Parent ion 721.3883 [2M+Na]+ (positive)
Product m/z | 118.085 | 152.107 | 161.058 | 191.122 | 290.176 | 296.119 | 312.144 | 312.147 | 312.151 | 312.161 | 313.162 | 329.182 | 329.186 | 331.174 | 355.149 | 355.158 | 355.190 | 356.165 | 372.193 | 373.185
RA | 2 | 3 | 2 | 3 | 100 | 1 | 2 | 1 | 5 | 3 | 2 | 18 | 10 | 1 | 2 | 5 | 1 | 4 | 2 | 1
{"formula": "C18H27N3O4", "smiles": "CCOc1ccccc1OC1CCN(CCCC(=O)NC(N)=O)CC1", "name": "{4-[4-(2-ethoxyphenoxy)piperidin-1-yl]butanoyl}urea", "instrument": "Bruker timsTOF Pro 2", "collision_energy": "60 eV", "ccs": "254.8"}
